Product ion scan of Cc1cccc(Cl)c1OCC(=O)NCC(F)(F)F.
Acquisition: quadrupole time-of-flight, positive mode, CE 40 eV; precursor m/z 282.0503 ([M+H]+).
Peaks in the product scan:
77.0393 2
79.0235 27 C2H3F2N+
89.0392 10
91.0548 13
92.0311 4 C3H4F2N+
99.0002 5
107.0500 26
112.0376 6 C3H5F3N+
121.0346 2 C4H5F2NO+
125.0163 100
127.0319 8
140.0325 6 C4H5F3NO+
141.0404 3 C4H6F3NO+
142.0193 18
155.0270 28
